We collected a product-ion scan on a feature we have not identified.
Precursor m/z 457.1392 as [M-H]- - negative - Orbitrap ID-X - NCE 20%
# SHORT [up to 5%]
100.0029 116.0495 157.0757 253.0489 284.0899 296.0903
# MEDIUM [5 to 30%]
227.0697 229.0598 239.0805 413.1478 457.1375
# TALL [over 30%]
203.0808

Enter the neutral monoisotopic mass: 458.1478. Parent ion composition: C26H21N2O6-. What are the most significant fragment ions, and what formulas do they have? 413.1478 C25H21N2O4-, 296.0903 C17H14NO4-, 229.0598 C12H9N2O3-, 227.0697 C14H11O3-, 203.0808 C11H11N2O2-, 157.0757 C10H9N2-, 116.0495 C8H6N-. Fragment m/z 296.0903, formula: C17H14NO4-. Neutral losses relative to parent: CO2 (carbon dioxide) to 413.1478. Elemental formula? C26H22N2O6. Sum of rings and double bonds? 17. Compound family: Coumarins and derivatives / Furanocoumarins. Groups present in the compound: carboxylic acid, amide, benzene ring, indole, furan. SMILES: c1(CC(=O)NC(Cc2c[nH]c3ccccc23)C(=O)O)c(C)c2cc3c(C)coc3cc2oc1=O. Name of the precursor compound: EiM07-29544.
